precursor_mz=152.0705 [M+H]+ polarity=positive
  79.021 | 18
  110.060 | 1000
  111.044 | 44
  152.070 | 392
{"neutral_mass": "151.0633", "formula": "C8H9NO2", "neutral_losses": "C2H2O (ketene) to 110.060", "name": "3-Acetamidophenol", "smiles": "c1cc(O)cc(NC(C)=O)c1", "instrument": "Orbitrap ID-X", "collision_energy": "NCE 20%"}
